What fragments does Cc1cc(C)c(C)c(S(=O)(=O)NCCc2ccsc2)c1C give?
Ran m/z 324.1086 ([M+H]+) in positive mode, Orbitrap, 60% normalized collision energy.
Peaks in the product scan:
55.0540:2 67.0538:5 79.0539:4 81.0330:8 91.0538:17 93.0695:6 95.0494:3 97.0101:4[C5H5S+] 103.0541:3 105.0695:55 111.0259:25[C6H7S+] 115.0538:4[C9H7+] 117.0694:4[C9H9+] 118.0773:8[C9H10+] 126.0366:2[C6H8NS+] 131.0850:8[C10H11+] 133.1008:100[C10H13+] 157.0645:3
